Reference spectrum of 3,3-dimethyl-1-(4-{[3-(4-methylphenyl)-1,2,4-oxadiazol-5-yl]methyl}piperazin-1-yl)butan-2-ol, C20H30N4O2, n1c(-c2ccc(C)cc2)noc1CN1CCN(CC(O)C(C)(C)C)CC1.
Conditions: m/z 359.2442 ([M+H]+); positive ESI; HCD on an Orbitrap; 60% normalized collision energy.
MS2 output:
big peaks (> 30 %): 70.065 [C4H8N+],98.084 [C5H10N2+],143.118 [C7H15N2O+],199.181 [C11H23N2O+]
mid-size peaks (5–30 %): 57.070 [C4H9+],58.065 [C3H8N+],86.060 [C4H8NO+],97.076 [C5H9N2+],100.075 [C5H10NO+],111.091 [C6H11N2+],113.107 [C6H13N2+],124.099 [C7H12N2+]
